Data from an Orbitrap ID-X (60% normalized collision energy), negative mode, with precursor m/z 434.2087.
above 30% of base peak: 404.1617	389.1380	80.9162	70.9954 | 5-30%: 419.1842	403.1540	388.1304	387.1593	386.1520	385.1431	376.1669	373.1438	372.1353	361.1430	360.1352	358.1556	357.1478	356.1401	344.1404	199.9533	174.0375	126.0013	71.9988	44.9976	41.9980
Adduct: [M-H]-
Candidate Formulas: C25H29N3O4 (+0.4 ppm), C15H35FN3O8P (+3.2 ppm), C23H34NO5P (-3.4 ppm), C17H34Cl2F3N5 (+3.8 ppm); 57 CHNOPSFCl formulas within 5 ppm
Formula: C25H29N3O4
Fragments: 404.1617 C23H22N3O4-, 389.1380 C22H19N3O4-, 372.1353 C22H18N3O3-, 344.1404 C21H18N3O2-, 41.9980 CNO-
Diagnostic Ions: 41.9980 = cyanate
Smiles: c1(OC)cc2c(Nc3ccc(OC)cc3)cc(C(=O)N3CCCC(C)C3)nc2cc1OC
Name: 6,7-DIMETHOXY-N-(4-METHOXYPHENYL)-2-(3-METHYLPIPERIDINE-1-CARBONYL)QUINOLIN-4-AMINE
